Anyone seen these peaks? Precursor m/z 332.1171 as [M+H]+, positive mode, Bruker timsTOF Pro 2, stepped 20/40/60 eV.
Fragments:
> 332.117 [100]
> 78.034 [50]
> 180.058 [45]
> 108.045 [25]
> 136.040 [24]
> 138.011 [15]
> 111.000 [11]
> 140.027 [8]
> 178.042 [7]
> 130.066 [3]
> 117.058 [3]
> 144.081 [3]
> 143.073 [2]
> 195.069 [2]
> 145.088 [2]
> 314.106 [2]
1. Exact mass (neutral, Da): 331.1088
2. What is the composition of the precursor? C17H19ClN3O2+
3. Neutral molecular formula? C17H18ClN3O2
4. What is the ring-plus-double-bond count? 10
5. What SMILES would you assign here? COc1cccnc1C(=O)NC1CCN(c2ccc(Cl)cc2)C1
